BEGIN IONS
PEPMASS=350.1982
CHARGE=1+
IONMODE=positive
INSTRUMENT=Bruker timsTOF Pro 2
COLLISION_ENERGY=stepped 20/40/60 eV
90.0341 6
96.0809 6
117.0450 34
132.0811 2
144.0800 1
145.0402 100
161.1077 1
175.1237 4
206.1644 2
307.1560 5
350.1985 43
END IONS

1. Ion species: [M+H]+
2. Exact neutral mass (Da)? 349.1903
3. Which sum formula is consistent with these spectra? C20H23N5O
4. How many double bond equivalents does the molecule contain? 12
5. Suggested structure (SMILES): CN(CC1CCN(C)C1c1cccnc1)C(=O)c1ccc2[nH]cnc2c1
6. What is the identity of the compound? N-methyl-N-{[(2R,3S)-1-methyl-2-(pyridin-3-yl)pyrrolidin-3-yl]methyl}-1H-1,3-benzodiazole-5-carboxamide
